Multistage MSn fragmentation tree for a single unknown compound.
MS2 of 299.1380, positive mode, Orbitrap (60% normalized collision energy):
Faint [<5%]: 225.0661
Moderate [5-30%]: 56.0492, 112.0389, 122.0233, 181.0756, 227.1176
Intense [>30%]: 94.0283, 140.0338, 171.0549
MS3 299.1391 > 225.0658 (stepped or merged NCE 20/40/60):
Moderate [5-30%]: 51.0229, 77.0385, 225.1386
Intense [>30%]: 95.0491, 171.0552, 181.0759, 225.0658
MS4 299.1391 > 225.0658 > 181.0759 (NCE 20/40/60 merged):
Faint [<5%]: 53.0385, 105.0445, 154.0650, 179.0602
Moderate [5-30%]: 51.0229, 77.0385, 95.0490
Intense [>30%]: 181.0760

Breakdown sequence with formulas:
C17H19N2O3+ -(C4H10O)-> C13H9N2O2+ -(CO2)-> C12H9N2+
ADDUCT	[M+H]+
FORMULA	C17H18N2O3
SMILES	CCCCN(C(=O)c1cccc(C(=O)O)n1)c1ccccc1
